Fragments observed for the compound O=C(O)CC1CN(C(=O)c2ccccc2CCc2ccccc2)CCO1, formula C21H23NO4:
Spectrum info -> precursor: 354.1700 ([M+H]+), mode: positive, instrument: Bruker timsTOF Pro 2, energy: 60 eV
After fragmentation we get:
peak_mz: [77.039, 91.055, 103.055, 131.050, 165.071, 166.078, 178.078, 179.086, 189.071, 190.078, 191.086, 194.073]
relInt: [9, 11, 100, 6, 11, 8, 4, 3, 3, 4, 11, 8]
